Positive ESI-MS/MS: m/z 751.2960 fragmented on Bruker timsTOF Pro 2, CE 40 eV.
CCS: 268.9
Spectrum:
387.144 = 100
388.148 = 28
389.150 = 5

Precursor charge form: [2M+Na]+. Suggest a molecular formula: C20H20N4O3. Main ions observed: 387.144 C20H20N4NaO3+.
